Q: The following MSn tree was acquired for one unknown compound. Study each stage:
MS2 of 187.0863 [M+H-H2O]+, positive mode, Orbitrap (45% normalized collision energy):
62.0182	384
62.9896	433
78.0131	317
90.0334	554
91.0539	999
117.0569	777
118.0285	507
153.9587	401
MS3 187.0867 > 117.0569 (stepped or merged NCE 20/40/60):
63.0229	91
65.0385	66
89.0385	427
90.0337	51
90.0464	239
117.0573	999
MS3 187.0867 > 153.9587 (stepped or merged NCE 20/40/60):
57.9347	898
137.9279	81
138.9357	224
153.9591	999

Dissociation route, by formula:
C11H11N2O+ -(C3H4NO)-> C8H7N+
{"formula": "C11H12N2O2", "smiles": "N1=C(C)CCN1c1ccc(C(=O)O)cc1"}
